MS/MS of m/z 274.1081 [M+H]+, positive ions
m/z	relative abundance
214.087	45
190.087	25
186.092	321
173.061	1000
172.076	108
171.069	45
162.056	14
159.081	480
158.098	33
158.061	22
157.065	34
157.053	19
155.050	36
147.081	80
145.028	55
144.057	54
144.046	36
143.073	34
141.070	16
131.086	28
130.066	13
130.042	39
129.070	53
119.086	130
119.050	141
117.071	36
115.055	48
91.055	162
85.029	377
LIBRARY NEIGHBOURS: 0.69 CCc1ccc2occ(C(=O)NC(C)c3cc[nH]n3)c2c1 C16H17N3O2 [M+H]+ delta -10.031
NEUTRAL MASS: 273.1001
CANDIDATE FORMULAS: C12H16FNO5 (-1.6 ppm), C15H15NO4 (+2.6 ppm), C16H16FNS (+7.6 ppm); 25 CHNOPSFCl formulas within 10 ppm
FORMULA: C15H15NO4
SMILES: c1cc(CC)cc2c(C(=O)NC3COC(=O)C3)coc12
NAME: 5-ethyl-N-[(3S)-5-oxooxolan-3-yl]-1-benzofuran-3-carboxamide
INSTRUMENT: Bruker timsTOF Pro 2
COLLISION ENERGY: 40 eV
CCS: 161.4
